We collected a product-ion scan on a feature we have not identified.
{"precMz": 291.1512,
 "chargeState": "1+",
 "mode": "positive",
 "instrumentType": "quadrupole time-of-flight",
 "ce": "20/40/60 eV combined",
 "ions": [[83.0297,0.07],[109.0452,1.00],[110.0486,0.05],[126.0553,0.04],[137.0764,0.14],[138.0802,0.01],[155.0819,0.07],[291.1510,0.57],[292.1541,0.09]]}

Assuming [M+H]+, what neutral mass results? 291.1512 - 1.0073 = 290.1439 Da.
Mass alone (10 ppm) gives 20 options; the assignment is C16H19FN2O2, error +3.0 ppm, RDBE 8.
Fragment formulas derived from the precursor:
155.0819 C7H11N2O2+, loss of C9H9F
137.0764 C9H10F+, loss of C7H10N2O2
126.0553 C6H8NO2+, loss of C10H12FN
109.0452 C7H6F+, loss of C9H14N2O2; fluorobenzyl
These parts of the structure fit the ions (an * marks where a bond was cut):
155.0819 *N1CC(c2cc(CO)on2)C1
137.0764 *CC(C)c1ccc(F)cc1
109.0452 *C(*)c1ccc(F)cc1
ID: CC(CN1CC(c2cc(CO)on2)C1)c1ccc(F)cc1  FORMULA: C16H19FN2O2
